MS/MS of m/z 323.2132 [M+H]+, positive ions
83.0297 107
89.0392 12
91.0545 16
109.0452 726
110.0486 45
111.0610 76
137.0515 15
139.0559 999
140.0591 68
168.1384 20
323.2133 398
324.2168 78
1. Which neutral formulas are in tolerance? C18H27FN2O2 (+0.8 ppm), C13H28ClFN6 (+3.5 ppm), C13H30N4O3S (+6.4 ppm), C16H26F4N2 (+8.4 ppm); 16 CHNOPSFCl formulas within 10 ppm
2. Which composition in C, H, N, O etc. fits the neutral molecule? C18H27FN2O2
3. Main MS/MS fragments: 139.0559 C8H8FO+; 111.0610 C7H8F+; 109.0452 C7H6F+; 83.0297 C5H4F+
4. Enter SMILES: c1(OC)ccc(F)cc1CNC1CCN(C(=O)C(C)(C)C)CC1
5. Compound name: 1-(4-{[(5-fluoro-2-methoxyphenyl)methyl]amino}piperidin-1-yl)-2,2-dimethylpropan-1-one
6. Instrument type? Bruker timsTOF Pro 2
7. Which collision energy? 20/40/60 eV combined
8. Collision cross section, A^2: 177.1
